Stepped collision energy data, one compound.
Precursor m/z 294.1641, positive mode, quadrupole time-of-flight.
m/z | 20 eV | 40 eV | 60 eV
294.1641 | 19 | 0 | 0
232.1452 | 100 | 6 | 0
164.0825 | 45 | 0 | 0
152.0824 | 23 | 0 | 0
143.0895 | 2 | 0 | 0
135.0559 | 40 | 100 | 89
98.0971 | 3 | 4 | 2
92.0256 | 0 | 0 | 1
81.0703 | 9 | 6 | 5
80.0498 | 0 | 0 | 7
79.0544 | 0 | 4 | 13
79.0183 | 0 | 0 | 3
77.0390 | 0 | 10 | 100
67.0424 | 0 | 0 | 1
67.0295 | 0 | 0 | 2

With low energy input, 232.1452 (C13H18N3O+) is the prominent product ion; with high energy input, 77.0390 (C6H5+) is.
Anyone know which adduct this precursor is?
[M+H]+
List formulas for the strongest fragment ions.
232.1452 C13H18N3O+, 164.0825 C8H10N3O+, 152.0824 C7H10N3O+, 135.0559 C7H7N2O+, 79.0544 C6H7+, 77.0390 C6H5+
Anyone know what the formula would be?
C15H23N3OS
Structure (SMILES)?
c1c(C(=O)N2CCCCC(SCC)C2)n[nH]c1C1CC1
